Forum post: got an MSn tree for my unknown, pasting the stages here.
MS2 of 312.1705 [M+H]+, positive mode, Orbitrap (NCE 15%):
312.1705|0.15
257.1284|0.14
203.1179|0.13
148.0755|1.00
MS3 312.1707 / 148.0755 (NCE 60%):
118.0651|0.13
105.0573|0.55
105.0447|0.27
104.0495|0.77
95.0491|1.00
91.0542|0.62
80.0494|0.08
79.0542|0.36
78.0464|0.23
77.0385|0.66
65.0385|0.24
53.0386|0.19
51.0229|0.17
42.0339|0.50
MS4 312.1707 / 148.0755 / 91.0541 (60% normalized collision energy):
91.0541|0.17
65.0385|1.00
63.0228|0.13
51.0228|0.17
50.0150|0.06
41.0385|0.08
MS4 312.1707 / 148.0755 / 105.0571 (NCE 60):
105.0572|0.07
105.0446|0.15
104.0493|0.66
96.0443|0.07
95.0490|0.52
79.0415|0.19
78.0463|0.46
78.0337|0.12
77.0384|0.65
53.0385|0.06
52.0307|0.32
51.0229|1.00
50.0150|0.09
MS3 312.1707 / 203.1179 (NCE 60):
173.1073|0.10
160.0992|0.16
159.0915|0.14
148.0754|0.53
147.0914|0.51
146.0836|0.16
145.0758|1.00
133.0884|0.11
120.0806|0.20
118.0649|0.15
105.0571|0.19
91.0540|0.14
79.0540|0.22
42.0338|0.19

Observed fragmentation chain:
C18H22N3O2+, minus C9H12N2O gives C9H10NO+, minus C2H3NO gives C7H7+
C18H22N3O2+, minus C9H12N2O gives C9H10NO+, minus C2H3O gives C7H7N+
C18H22N3O2+, minus C6H7NO gives C12H15N2O+
Molecular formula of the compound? C18H21N3O2
Name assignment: N,N-dimethyl-3-{3-[(2-methylpyridin-4-yl)oxy]azetidine-1-carbonyl}aniline
Structure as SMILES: Cc1cc(OC2CN(C(=O)c3cccc(N(C)C)c3)C2)ccn1
